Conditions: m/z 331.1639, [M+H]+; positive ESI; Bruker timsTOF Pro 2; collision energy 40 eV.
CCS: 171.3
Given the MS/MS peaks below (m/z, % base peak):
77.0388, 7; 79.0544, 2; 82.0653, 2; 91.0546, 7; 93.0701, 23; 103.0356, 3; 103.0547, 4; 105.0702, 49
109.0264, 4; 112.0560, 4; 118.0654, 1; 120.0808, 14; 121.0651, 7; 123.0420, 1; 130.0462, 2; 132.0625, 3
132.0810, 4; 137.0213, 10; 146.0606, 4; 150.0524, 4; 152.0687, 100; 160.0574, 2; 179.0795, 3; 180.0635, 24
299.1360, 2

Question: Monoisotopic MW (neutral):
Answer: 330.1555
Question: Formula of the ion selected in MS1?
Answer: C16H22F3N2O2+
Question: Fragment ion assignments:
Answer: 180.0635 C7H9F3NO+, 152.0687 C6H9F3N+, 120.0808 C8H10N+, 105.0702 C8H9+, 93.0701 C7H9+
Question: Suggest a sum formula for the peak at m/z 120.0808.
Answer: C8H10N+
Question: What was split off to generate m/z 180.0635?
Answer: C9H13NO
Question: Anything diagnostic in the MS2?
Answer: 91.0546 = benzyl/tropylium; 77.0388 = phenyl
Question: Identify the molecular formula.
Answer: C16H21F3N2O2
Question: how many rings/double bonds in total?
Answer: 6
Question: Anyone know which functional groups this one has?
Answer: amide; methoxy; tertiary amine; benzene ring; pyrrolidine; trifluoromethyl
Question: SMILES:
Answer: COCc1ccccc1CNC(=O)C1CN(C)CC1C(F)(F)F
